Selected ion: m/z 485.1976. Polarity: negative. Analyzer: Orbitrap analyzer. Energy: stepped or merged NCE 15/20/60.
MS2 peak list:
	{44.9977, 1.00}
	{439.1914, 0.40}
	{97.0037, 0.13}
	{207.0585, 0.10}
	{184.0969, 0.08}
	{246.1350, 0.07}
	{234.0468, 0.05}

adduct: [M+HCOO]-
neutral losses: CH2O2 (formic acid from the adduct) to 439.1914
formula: C22H28N6O2S
rdbe: 12
groups: amide; aniline nitrogen; thioether; benzene ring; piperidine
smiles: c1cc(CNC(=O)Cn2nc3c(N4CC(C)CC(C)C4)nccn3c2=O)ccc1SC
